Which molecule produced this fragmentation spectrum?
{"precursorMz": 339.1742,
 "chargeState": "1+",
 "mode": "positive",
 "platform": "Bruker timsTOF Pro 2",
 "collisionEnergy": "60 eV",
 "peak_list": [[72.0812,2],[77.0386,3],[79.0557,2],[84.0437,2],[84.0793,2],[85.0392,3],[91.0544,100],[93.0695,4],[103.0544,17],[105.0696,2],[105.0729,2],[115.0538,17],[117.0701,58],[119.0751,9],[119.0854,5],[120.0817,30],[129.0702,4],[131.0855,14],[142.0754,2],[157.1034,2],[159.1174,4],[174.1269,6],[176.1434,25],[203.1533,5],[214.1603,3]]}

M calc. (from [M+H]+): 339.1742 - 1.0073 = 338.1669 Da
formula_candidates=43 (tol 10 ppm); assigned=C17H26N2O3S; error=+1.5 ppm; rdbe=6
Fragment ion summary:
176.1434 C12H18N+, loss of C5H9NO3S
120.0817 C8H10N+, loss of C9H17NO3S
117.0701 C9H9+, loss of C8H18N2O3S
115.0538 C9H7+, loss of C8H20N2O3S
91.0544 C7H7+, loss of C10H20N2O3S; benzyl/tropylium
The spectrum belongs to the C17H26N2O3S compound CC1(C)CN(C(=O)C(N)CCS(C)(=O)=O)CC1c1ccccc1.
